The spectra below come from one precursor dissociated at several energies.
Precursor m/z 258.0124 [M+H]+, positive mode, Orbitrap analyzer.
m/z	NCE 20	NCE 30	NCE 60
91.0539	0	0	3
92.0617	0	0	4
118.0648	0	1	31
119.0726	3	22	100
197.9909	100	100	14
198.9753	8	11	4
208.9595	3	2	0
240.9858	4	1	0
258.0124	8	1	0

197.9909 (C8H9BrN+) dominates at low energy and 119.0726 (C8H9N+) at high energy.
FRAGMENTS: 198.9753 C8H8BrO+; 197.9909 C8H9BrN+; 119.0726 C8H9N+; 118.0648 C8H8N+
FORMULA: C10H12BrNO2
SMILES: COC(=O)C(N)Cc1ccc(Br)cc1
